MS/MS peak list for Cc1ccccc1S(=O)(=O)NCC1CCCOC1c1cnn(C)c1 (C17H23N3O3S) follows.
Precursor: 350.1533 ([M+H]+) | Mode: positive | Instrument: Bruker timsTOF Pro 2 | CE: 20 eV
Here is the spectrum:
- ABUNDANT, above 30% of base peak: 167.1185 [C9H15N2O+], 179.1188 [C10H15N2O+], 184.0435 [C8H10NO2S+]
- LESS ABUNDANT, 5-30%: 85.0657 [C5H9O+], 135.0924 [C8H11N2+], 155.0168 [C7H7O2S+], 268.1009 [C13H18NO3S+], 350.1543 [C17H24N3O3S+]
- LOW ABUNDANCE, below 5%: 83.0615 [C4H7N2+], 91.0551 [C7H7+], 97.0656 [C6H9O+], 161.1080 [C10H13N2+]
Collision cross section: 180.5
